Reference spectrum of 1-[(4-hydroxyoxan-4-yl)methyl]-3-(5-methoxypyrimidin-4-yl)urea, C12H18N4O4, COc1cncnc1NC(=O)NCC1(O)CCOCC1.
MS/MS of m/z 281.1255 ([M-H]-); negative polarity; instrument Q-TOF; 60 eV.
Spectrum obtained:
m/z 109.0288 intensité 100 C6H5O2-;
m/z 82.0179 intensité 28 C3H2N2O-;
m/z 81.0337 intensité 12 C5H5O-;
m/z 108.0201 intensité 4 C4H2N3O-
